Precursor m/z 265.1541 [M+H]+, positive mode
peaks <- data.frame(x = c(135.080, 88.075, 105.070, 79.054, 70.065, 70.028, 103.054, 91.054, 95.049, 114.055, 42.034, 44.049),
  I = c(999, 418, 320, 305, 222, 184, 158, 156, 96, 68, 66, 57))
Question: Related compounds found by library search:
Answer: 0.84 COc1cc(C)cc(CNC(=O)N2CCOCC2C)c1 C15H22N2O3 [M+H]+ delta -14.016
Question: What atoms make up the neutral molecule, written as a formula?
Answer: C14H20N2O3
Question: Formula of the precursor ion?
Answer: C14H21N2O3+
Question: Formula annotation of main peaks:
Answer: 135.080 C9H11O+; 105.070 C8H9+; 103.054 C8H7+; 91.054 C7H7+; 88.075 C4H10NO+; 79.054 C6H7+; 70.065 C4H8N+; 70.028 C3H4NO+
Question: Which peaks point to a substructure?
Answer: 91.054 = benzyl/tropylium
Question: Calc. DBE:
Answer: 6
Question: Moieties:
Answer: methoxy; urea; benzene ring; morpholine
Question: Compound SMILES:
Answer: COc1cc(C)cc(CNC(=O)N2CCOCC2)c1
Question: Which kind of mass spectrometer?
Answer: Orbitrap ID-X
Question: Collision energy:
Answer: NCE 60
